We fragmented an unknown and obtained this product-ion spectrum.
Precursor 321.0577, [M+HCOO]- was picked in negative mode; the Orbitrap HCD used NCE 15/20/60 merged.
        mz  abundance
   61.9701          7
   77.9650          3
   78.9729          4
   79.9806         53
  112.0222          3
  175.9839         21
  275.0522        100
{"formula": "C10H16N2O3S2", "smiles": "CCC(C)NC(=O)c1cc(S(N)(=O)=O)c(C)s1"}
